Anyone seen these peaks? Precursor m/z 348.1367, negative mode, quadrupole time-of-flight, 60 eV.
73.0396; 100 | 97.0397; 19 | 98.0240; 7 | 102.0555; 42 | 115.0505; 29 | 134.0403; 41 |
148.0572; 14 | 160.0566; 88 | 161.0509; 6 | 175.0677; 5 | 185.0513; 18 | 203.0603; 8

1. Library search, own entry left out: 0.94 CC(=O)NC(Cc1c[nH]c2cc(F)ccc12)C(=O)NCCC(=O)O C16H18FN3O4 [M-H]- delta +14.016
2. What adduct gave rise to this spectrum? [M-H]-
3. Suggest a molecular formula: C17H20FN3O4
4. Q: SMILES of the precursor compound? CC(=O)NC(Cc1c[nH]c2cc(F)ccc12)C(=O)NCC(C)C(=O)O
